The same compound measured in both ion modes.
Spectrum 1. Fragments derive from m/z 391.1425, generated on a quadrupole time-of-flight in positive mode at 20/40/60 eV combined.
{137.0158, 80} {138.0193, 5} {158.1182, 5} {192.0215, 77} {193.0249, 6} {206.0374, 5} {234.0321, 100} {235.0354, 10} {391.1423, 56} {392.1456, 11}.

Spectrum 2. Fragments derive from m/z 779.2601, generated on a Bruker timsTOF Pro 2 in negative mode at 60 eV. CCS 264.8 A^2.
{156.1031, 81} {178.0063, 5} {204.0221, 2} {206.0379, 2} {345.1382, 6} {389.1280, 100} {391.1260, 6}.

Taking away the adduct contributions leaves 390.1352 from 391.1425 as [M+H]+; 390.1337 from 779.2601 as [2M-H]-.
Q: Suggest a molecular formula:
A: C20H23ClN2O4
Q: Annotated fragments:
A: from the [2M-H]- precursor, 389.1280 C20H22ClN2O4-, 345.1382 C19H22ClN2O2-, 178.0063 C9H5ClNO-, 156.1031 C8H14NO2-
Q: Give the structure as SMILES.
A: C(Cc1ncc(-c2ccc(Cl)cc2)o1)C(=O)N1CCCC(CCC(=O)O)C1
